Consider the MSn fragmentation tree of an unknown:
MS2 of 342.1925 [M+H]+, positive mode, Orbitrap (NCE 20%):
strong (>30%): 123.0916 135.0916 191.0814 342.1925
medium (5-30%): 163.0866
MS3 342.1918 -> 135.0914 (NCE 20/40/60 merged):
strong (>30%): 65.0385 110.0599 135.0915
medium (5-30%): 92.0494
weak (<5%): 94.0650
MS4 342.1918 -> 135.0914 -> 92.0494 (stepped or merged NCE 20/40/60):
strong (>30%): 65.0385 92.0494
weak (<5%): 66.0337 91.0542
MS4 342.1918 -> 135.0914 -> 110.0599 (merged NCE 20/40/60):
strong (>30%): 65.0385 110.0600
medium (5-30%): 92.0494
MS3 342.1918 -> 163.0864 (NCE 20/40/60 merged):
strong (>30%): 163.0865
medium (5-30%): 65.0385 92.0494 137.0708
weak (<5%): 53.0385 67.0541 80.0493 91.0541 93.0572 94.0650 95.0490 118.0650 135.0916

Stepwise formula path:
C18H24N5O2+ -(C10H13N3O2)-> C8H11N2+ -(C2H5N)-> C6H6N+
C18H24N5O2+ -(C9H13N3O)-> C9H11N2O+
formula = C18H23N5O2
smiles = CC(C(=O)NCc1cccnc1N(C)C)n1nc2c(cc1=O)CCC2
